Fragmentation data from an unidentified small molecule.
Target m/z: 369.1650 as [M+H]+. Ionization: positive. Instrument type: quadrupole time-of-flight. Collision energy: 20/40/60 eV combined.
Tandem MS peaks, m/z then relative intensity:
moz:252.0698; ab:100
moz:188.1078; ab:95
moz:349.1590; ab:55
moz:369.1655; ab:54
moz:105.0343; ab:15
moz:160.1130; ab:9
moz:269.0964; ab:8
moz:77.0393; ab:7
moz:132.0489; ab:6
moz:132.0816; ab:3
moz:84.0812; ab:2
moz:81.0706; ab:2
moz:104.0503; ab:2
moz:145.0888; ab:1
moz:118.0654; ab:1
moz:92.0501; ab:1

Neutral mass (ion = [M+H]+): 369.1650 - 1.0073 = 368.1577 Da.
Candidates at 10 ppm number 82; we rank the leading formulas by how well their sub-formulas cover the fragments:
C18H23ClF2N4 -0.6 ppm, 100%
C16H19F3N6O +1.3 ppm, 100%
C18H25FN2O3S +2.0 ppm, 100%
C19H18F2N6 +4.4 ppm, 100%
C8H21ClF4N10 +0.5 ppm, 95%
Coverage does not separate C18H25FN2O3S from C19H18F2N6; the formula is C18H25FN2O3S (+2.0 ppm, RDBE 7).
With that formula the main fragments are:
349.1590 C18H25N2O3S+, loss of hydrogen fluoride (FH)
252.0698 C12H14NO3S+, loss of C6H12FN
132.0816 C6H11FNO+, loss of C12H15NO2S
132.0489 C5H10NOS+, loss of C13H16FNO2
The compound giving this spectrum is rac-N-[(1R,2R)-2-fluorocyclohexyl]-4-(piperidine-1-sulfonyl)benzamide, C18H25FN2O3S, SMILES O=C(NC1CCCCC1F)c1ccc(S(=O)(=O)N2CCCCC2)cc1.
